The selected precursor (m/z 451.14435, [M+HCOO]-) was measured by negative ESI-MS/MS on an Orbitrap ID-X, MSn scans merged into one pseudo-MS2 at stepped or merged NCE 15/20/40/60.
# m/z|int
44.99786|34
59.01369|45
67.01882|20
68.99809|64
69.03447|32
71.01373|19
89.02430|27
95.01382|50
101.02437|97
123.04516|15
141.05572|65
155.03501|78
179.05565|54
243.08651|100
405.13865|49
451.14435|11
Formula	C17H26O11
Precursor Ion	C18H27O13-
Class	Organic oxygen compounds > Organooxygen compounds > Carbohydrates and carbohydrate conjugates
Groups	ester, alcohol, methoxy, glycoside
Smiles	COC(=O)C1=COC(OC2OC(CO)C(O)C(O)C2O)C2C(C)OC(O)CC12
Name	Morroniside
Reported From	Lonicera tatarica, Lonicera japonica, Cornus officinalis and others
